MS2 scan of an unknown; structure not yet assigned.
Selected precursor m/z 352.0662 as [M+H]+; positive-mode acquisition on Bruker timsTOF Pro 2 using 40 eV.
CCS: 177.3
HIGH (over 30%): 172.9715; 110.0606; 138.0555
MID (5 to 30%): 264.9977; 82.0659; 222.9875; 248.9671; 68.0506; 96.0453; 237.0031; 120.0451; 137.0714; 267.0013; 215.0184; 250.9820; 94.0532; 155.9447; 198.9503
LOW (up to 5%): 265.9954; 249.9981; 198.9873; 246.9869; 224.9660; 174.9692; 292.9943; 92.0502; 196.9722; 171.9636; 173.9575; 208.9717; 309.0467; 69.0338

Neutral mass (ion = [M+H]+): 352.0662 - 1.0073 = 351.0589 Da.
Elemental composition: C15H18BrN3O2, +2.0 ppm, RDBE 8.
Annotated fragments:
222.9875 C9H8BrN2+, loss of C6H11NO2
172.9715 C5H6BrN2+, loss of C10H13NO2
138.0555 C7H8NO2+, loss of C8H11BrN2
110.0606 C6H8NO+, loss of C9H11BrN2O
82.0659 C5H8N+, loss of C10H11BrN2O2
Bond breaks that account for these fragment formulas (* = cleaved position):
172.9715 *N(*)c1ccc(Br)cn1
138.0555 *C(=O)Cc1c(C)noc1C
110.0606 *Cc1c(C)noc1C
Our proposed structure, Cc1noc(C)c1CC(=O)N(c1ccc(Br)cn1)C(C)C, matches the formula C15H18BrN3O2.
